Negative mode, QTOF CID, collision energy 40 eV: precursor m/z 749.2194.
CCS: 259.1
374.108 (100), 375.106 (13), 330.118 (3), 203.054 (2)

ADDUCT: [2M-H]-
NEUTRAL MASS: 375.1140
FORMULA: C19H21NO5S
PRECURSOR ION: C38H41N2O10S2-
FRAGMENTS: 374.108 C19H20NO5S-; 330.118 C18H20NO3S-
SMILES: COc1ccc(-c2cc(C(=O)N3CC(C)OC(C(=O)O)C3)sc2C)cc1
NAME: rac-(2R,6S)-4-[4-(4-methoxyphenyl)-5-methylthiophene-2-carbonyl]-6-methylmorpholine-2-carboxylic acid
